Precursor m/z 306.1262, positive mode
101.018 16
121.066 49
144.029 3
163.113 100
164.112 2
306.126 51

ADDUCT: [M+H]+
FORMULA: C15H19N3O2S
GROUPS: amide, benzene ring
SMILES: CCCOc1ccc(CNC(=O)c2snnc2C)c(C)c1
INSTRUMENT: Bruker timsTOF Pro 2
COLLISION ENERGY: 20 eV
CCS: 181.3
